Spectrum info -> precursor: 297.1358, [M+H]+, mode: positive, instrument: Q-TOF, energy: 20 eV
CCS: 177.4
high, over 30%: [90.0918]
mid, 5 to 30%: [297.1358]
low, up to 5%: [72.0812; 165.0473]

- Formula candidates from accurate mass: C15H21ClN2O2 (-2.1 ppm), C13H26ClO3P (-7.7 ppm), C11H14F2N8 (-8.2 ppm); 30 CHNOPSFCl formulas within 10 ppm
- Molecular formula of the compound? C15H21ClN2O2
- What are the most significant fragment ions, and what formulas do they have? 90.0918 C4H12NO+
- Compound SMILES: CCC(CO)NC(=O)NC1CC(c2ccc(Cl)cc2)C1
